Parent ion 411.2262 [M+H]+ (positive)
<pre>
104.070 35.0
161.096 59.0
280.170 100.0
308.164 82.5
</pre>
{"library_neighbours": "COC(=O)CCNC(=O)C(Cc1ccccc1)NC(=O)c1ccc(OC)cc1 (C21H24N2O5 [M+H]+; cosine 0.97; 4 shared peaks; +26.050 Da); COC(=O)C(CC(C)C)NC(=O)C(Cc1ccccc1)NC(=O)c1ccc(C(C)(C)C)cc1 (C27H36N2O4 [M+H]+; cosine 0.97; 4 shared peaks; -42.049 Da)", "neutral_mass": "410.2206", "formula": "C24H30N2O4", "smiles": "COC(=O)CCNC(=O)C(Cc1ccccc1)NC(=O)c1ccc(C(C)(C)C)cc1", "instrument": "Orbitrap ID-X", "collision_energy": "NCE 20"}
